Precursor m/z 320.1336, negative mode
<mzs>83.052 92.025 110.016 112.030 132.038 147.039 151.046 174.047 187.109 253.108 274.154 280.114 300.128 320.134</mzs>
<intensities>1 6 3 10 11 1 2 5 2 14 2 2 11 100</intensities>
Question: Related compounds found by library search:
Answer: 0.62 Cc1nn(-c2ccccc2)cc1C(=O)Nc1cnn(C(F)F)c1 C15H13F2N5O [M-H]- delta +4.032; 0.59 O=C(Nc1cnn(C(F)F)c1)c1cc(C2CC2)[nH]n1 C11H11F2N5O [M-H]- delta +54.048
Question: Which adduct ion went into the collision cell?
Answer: [M-H]-
Question: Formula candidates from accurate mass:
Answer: C7H19ClF3N9 (+1.5 ppm), C15H17F2N5O (+2.4 ppm), C15H20FN5S (-4.6 ppm), C14H21F2NO5 (+6.5 ppm), C14H19N5O4 (-8.8 ppm); 30 CHNOPSFCl formulas within 10 ppm
Question: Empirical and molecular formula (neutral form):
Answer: C15H17F2N5O
Question: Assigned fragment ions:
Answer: 300.128 C15H15FN5O-, 253.108 C14H13N4O-, 132.038 C4H4F2N3-, 112.030 C4H3FN3-, 92.025 C4H2N3-
Question: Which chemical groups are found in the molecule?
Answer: amide, tertiary amine, pyridine, pyrrolidine, pyrazole
Question: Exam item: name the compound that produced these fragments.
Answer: N-[1-(difluoromethyl)-1H-pyrazol-4-yl]-1-[(pyridin-2-yl)methyl]pyrrolidine-2-carboxamide
Question: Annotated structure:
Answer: O=C(Nc1cnn(C(F)F)c1)C1CCCN1Cc1ccccn1
Question: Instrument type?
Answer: Bruker timsTOF Pro 2
Question: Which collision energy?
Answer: 20/40/60 eV combined
Question: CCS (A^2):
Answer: 175.5
